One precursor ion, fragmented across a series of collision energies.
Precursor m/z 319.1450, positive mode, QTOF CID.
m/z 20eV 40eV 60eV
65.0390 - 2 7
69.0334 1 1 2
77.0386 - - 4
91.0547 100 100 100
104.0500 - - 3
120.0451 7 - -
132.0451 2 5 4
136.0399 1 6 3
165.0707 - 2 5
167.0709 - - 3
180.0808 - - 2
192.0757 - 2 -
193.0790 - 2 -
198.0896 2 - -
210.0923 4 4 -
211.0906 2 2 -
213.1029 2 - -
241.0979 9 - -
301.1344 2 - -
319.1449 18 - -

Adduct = [M+H]+
Fragments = 91.0547 C7H7+
Formula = C20H18N2O2
Smiles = O=C(Nc1ccccc1Cc1ccccc1)c1cc(C2CC2)on1
